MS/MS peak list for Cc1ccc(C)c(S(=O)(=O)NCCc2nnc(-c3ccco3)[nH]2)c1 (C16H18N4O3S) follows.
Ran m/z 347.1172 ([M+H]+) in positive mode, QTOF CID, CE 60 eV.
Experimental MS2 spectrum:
(105.0700, 999) [C8H9+], (77.0386, 800) [C6H5+], (79.0541, 688), (103.0546, 523) [C8H7+], (149.0587, 203), (94.0288, 95), (91.0543, 84) [C7H7+], (134.0716, 82) [C7H8N3+], (81.0448, 63) [C4H5N2+], (120.0561, 55) [C6H6N3+], (148.0511, 45) [C7H6N3O+], (162.0664, 43) [C8H8N3O+]
Ion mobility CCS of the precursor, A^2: 179.9
